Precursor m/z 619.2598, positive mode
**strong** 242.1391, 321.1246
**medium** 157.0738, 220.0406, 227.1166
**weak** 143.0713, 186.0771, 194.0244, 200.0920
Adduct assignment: [2M+Na]+. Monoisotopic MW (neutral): 298.1351. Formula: C14H22N2O3S. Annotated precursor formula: C28H44N4NaO6S2+. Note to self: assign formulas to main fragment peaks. 321.1246 C14H22N2NaO3S+; 220.0406 C9H11NNaO2S+; 157.0738 C8H10N2Na+. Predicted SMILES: CC(C)CC(=O)NC(C)c1ccccc1NS(C)(=O)=O. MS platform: Bruker timsTOF Pro 2. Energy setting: 60 eV. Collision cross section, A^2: 238.7.
